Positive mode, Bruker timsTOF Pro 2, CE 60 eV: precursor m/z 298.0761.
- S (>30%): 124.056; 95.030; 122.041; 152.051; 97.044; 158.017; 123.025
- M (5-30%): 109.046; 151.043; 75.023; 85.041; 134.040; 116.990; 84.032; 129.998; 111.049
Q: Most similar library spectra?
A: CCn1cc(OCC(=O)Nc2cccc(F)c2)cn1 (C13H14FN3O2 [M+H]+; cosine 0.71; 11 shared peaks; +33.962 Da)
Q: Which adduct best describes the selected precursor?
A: [M+H]+
Q: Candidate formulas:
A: C13H13ClFN3O2 (+2.7 ppm), C12H13FN3O3P (+3.3 ppm), C7H15ClF3N3O4 (-5.0 ppm), C8H16ClN5O3S (+8.7 ppm); 43 CHNOPSFCl formulas within 10 ppm
Q: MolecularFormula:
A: C13H13ClFN3O2
Q: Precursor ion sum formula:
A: C13H14ClFN3O2+
Q: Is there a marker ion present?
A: 109.046 = fluorobenzyl
Q: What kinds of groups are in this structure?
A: amide; benzene ring; pyrazole; aryl fluoride; aryl chloride
Q: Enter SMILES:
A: Clc1cc(F)ccc1NC(=O)COc1cnn(CC)c1
